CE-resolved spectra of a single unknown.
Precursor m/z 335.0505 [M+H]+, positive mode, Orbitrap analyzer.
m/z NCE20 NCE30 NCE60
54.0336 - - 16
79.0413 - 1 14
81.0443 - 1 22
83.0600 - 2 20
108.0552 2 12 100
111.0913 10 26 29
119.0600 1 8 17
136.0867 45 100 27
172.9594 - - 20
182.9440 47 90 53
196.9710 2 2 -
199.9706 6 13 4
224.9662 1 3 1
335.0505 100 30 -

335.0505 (C14H16BrN4O+) is most intense at low collision energy but is overtaken by 108.0552 (C5H6N3+) at high collision energy.
{"fragments": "199.9706 C7H7BrNO+, 182.9440 C7H4BrO+, 136.0867 C7H10N3+, 119.0600 C7H7N2+, 111.0913 C6H11N2+, 108.0552 C5H6N3+, 83.0600 C4H7N2+, 81.0443 C4H5N2+", "formula": "C14H15BrN4O", "smiles": "CCn1ncc(C=NNC(=O)c2cccc(Br)c2)c1C", "name": "3-bromo-N'-[(1-ethyl-5-methyl-1H-pyrazol-4-yl)methylene]benzohydrazide"}
